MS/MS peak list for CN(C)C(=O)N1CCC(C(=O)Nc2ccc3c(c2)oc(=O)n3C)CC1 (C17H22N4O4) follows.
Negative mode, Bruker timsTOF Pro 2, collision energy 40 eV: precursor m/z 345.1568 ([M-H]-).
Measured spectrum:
148.028 84
163.052 31
175.017 100
345.155 4
CCS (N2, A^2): 203.7
